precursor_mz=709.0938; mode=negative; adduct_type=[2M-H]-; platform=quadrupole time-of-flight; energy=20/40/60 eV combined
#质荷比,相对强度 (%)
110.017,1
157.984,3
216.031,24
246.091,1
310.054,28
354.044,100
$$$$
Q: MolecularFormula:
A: C13H13F4NO4S
Q: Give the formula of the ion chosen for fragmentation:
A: C26H25F8N2O8S2-
Q: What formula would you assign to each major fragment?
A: 157.984 C6H3FO2S-
Q: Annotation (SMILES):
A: O=C(O)c1ccc(F)c(S(=O)(=O)N2CCCC(C(F)(F)F)C2)c1
